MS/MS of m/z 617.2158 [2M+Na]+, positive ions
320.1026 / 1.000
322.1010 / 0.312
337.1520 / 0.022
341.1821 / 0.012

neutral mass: 297.1132
formula: C15H20ClNO3
precursor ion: C30H40Cl2N2NaO6+
instrument: Bruker timsTOF Pro 2
collision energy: stepped 20/40/60 eV
ccs: 259.6
